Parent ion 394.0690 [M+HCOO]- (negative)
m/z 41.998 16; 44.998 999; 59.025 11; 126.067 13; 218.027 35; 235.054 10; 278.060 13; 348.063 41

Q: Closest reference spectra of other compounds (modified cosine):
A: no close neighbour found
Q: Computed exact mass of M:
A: 349.0708
Q: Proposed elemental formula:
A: C13H14F3N3O3S
Q: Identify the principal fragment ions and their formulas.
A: 348.063 C13H13F3N3O3S-
Q: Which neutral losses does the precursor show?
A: CH2O2 (formic acid from the adduct) to 348.063
Q: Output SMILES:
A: FC(F)(F)[S+]([O-])c1ccccc1C(=O)N1CCC(NC(N)=O)C1
Q: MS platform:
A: Orbitrap ID-X
Q: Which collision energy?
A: 20% (normalized)
